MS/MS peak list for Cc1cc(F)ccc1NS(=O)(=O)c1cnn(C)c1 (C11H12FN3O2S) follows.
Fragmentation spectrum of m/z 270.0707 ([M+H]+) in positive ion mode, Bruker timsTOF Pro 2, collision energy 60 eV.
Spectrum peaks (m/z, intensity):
mz | 124.0562 | 81.0453 | 82.0531 | 97.0452 | 77.0391 | 107.0295 | 104.0499 | 95.0298 | 108.0372 | 106.0656 | 109.0455 | 96.0248
norm. int. | 100 | 72 | 52 | 13 | 12 | 8 | 5 | 5 | 5 | 3 | 2 | 2
ion | C7H7FN+ | - | C4H6N2+ | C6H6F+ | C6H5+ | C7H4F+ | C7H6N+ | C6H4F+ | C7H5F+ | C7H8N+ | C7H6F+ | -
CCS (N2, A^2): 162.5
